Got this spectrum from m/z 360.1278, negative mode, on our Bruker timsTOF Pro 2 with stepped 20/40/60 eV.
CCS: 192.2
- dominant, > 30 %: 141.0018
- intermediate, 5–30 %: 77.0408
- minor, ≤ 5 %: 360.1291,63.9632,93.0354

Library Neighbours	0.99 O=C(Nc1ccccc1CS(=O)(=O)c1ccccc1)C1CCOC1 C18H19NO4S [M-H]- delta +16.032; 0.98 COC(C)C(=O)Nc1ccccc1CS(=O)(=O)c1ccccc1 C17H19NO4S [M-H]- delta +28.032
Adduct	[M-H]-
Candidate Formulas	C19H23NO4S (+0.8 ppm), C23H15N5 (+6.5 ppm), C13H28ClNO6S (+6.9 ppm), C12H24FNO10 (-9.3 ppm); 79 CHNOPSFCl formulas within 10 ppm
Formula	C19H23NO4S
Precursor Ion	C19H22NO4S-
Fragments	141.0018 C6H5O2S-; 93.0354 C6H5O-; 77.0408 C6H5-; 63.9632 O2S-
Smiles	O=C(NC1CCCCCC1)c1ccc(CS(=O)(=O)c2ccccc2)o1
Name	5-[(benzenesulfonyl)methyl]-N-cycloheptylfuran-2-carboxamide
